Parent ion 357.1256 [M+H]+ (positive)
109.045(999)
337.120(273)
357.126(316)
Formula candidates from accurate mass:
C19H17FN2O4 (+3.1 ppm), C10H22FN6O3PS (-3.5 ppm), C17H14F2N6O (-3.9 ppm); 52 CHNOPSFCl formulas within 5 ppm
Give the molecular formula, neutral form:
C19H17FN2O4
Parent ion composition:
C19H18FN2O4+
Major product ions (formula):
337.120 C19H17N2O4+, 109.045 C7H6F+
Anything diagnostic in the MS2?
109.045 = fluorobenzyl
Note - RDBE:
12
Annotated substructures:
amide, benzene ring, pyridine, furan, aryl fluoride
Please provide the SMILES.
c1cc(F)ccc1COc1cn(C)c(C(=O)NCc2ccco2)cc1=O
Instrument:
Orbitrap ID-X
Collision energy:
NCE 20%
